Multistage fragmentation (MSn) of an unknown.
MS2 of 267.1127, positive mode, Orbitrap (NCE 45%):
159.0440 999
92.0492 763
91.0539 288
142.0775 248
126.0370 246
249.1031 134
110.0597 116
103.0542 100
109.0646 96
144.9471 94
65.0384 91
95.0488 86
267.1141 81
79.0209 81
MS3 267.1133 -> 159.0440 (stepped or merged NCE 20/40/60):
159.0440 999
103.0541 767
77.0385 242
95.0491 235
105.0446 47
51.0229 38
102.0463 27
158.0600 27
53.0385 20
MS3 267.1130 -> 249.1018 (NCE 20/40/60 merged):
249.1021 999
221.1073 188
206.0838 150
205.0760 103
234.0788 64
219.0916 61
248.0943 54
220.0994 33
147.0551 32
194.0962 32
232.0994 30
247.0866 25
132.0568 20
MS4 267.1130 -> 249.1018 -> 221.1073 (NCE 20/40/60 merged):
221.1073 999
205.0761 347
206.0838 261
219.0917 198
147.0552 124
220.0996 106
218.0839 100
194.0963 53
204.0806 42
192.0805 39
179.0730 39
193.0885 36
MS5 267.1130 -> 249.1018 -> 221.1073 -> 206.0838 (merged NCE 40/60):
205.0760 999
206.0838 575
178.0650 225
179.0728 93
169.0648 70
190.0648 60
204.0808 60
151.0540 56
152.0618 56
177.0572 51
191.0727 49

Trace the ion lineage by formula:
C16H15N2O2+ -(C6H8N2)-> C10H7O2+
C16H15N2O2+ -(H2O)-> C16H13N2O+ -(CO)-> C15H13N2+ -(CH3)-> C14H10N2+
{"adduct": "[M+H]+", "formula": "C16H14N2O2", "smiles": "Cc1cccc2cc(C(=O)NCc3cccnc3)oc12"}
